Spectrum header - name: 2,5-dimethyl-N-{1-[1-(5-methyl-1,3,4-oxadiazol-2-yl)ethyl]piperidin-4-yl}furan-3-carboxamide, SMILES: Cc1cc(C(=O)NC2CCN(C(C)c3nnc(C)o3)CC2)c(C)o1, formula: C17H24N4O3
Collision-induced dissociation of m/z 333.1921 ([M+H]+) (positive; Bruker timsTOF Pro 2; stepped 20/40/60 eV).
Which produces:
81.0345: 3 / 110.0970: 2 / 123.0447: 74 / 192.1027: 6 / 206.1181: 4 / 249.1615: 100
CCS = 183.5
